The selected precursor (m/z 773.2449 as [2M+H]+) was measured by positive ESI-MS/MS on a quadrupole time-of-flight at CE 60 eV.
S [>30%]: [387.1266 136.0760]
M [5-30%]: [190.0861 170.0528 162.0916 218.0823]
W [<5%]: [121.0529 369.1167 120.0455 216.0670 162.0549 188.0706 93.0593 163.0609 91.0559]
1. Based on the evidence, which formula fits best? C19H16F2N4O3
2. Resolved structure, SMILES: COc1ccccc1N1CC(c2nc(-c3ccc(C(F)F)nc3)no2)CC1=O
